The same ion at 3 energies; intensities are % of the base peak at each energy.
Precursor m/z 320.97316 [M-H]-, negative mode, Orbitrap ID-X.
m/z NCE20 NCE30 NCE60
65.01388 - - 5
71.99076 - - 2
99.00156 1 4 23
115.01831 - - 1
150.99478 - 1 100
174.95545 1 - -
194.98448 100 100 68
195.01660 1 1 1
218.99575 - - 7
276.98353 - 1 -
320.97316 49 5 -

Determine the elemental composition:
C13H7ClN2O4S
Canonical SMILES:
O=C(Nc1nccs1)c1c(O)c2cc(Cl)ccc2oc1=O
